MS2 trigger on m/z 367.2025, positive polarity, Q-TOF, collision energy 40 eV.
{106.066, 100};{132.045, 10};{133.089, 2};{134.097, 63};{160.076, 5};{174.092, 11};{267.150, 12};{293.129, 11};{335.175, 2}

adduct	[M+H]+
neutral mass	366.1943
candidate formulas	C20H31O4P (-2.1 ppm), C22H26N2O3 (+2.4 ppm), C12H24F6N6 (-3.9 ppm), C16H27N6O2P (+5.2 ppm), C19H28ClFN4 (-9.4 ppm); 50 CHNOPSFCl formulas within 10 ppm
formula	C22H26N2O3
fragments	293.129 C18H17N2O2+; 267.150 C17H19N2O+; 174.092 C11H12NO+; 160.076 C10H10NO+; 134.097 C9H12N+; 132.045 C8H6NO+; 106.066 C7H8N+
smiles	COC(C)CC(=O)Nc1ccc(CC(=O)N2CCCc3ccccc32)cc1
